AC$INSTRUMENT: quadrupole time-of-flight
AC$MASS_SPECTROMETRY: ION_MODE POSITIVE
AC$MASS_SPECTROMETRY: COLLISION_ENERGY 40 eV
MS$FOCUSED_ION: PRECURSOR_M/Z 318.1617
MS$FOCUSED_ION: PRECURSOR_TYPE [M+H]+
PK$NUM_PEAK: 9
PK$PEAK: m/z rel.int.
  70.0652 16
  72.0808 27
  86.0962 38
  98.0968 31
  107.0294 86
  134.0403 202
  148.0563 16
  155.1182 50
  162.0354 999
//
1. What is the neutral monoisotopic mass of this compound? 317.1540
2. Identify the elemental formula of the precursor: C17H21FN3O2+
3. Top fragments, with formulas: 162.0354 C9H5FNO+; 155.1182 C8H15N2O+; 134.0403 C8H5FN+; 98.0968 C6H12N+; 86.0962 C5H12N+
4. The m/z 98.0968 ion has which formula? C6H12N+
5. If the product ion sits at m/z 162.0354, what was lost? C8H16N2O
6. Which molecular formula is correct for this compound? C17H20FN3O2
7. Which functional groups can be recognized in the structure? amide, lactam, benzene ring, indole, aryl fluoride
8. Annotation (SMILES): CCCN1CCCN(C(=O)c2cc3c(F)cccc3[nH]2)CC1=O
